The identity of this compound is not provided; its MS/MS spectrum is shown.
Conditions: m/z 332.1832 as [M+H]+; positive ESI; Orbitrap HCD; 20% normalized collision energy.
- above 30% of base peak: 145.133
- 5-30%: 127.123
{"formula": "C15H21N7O2", "smiles": "CC(O)CN1CCN(C(=O)Nc2ccc(-n3cnnn3)cc2)CC1"}
